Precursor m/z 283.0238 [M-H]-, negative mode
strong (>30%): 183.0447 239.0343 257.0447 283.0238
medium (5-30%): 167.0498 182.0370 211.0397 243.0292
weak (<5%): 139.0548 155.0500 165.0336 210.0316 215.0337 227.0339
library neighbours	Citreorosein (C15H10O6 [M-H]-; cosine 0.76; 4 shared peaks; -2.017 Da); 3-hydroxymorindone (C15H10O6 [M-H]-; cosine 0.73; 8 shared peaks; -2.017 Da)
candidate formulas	C14H3F3N4 (+0.3 ppm), C7H11F2N4O2PS (+0.8 ppm), C10H17ClO3S2 (+1.1 ppm), C13H10F2O3S (-2.8 ppm), C15H8O6 (-3.6 ppm); 26 CHNOPSFCl formulas within 5 ppm
formula	C15H8O6
neutral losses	CO2 (carbon dioxide) to 239.0343
class	Anthracenecarboxylic acids and derivatives
np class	Polyketides / Polycyclic aromatic polyketides
smiles	O=C(O)c1cc(O)c2c(c1)C(=O)c1cccc(O)c1C2=O
name	Rhein
reported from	Rheum palmatum, Rheum australe, Hemerocallis fulva, Cassia javanica, among others
instrument	Orbitrap ID-X
collision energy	NCE 15/20/60 merged
